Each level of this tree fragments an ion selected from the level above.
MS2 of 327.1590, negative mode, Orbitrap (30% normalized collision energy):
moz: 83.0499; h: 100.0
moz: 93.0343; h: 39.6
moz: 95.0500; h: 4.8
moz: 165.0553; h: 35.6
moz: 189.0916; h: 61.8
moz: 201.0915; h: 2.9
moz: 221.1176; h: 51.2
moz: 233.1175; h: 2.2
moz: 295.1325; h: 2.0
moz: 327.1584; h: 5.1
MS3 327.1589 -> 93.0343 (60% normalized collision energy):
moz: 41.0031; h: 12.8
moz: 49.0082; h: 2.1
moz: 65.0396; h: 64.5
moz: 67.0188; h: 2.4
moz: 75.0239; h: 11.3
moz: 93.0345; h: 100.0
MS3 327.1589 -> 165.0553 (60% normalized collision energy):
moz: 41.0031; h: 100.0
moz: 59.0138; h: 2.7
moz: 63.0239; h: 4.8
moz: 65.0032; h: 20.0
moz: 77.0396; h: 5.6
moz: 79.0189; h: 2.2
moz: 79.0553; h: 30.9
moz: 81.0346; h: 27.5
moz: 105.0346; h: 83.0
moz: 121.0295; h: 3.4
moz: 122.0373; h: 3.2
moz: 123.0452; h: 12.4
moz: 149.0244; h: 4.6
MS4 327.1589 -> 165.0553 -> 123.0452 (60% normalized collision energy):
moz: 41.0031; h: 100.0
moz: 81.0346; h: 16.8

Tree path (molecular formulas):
C20H23O4- -(C14H18O3)-> C6H5O-
So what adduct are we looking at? [M-H]-
Neutral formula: C20H24O4
Is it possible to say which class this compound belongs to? Diarylheptanoids / Linear diarylheptanoids
Translate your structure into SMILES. COC(CCc1ccc(O)cc1)CC(=O)CCc1ccc(O)cc1
